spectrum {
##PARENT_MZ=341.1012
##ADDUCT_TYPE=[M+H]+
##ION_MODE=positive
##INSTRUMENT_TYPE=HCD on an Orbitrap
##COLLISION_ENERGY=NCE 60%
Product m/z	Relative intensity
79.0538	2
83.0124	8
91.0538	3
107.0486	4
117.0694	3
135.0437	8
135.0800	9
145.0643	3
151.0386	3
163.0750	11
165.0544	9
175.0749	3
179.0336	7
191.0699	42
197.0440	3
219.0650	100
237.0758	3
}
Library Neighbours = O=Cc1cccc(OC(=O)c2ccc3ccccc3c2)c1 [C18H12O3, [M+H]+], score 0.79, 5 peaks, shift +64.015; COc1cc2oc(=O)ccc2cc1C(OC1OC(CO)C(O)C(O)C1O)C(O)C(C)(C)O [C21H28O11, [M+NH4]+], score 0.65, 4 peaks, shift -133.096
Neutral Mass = 340.0947
Candidate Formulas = C7H16F4N6O3S (-0.4 ppm), C19H16O6 (-2.2 ppm), C12H13FN6O5 (+2.3 ppm), C20H20OS2 (-4.8 ppm), C14H19F3O4S (-5.0 ppm); 47 CHNOPSFCl formulas within 5 ppm
Formula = C19H16O6
Precursor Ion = C19H17O6+
Fragments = 219.0650 C12H11O4+; 191.0699 C11H11O3+; 165.0544 C9H9O3+; 163.0750 C10H11O2+; 135.0437 C8H7O2+; 107.0486 C7H7O+; 91.0538 C7H7+
Np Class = Polyketides; Chromanes
Smiles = Cc1c(O)c(C)c2occ(Cc3ccc4c(c3)OCO4)c(=O)c2c1O
Name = Methylophiopogonone A
Main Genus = Ophiopogon
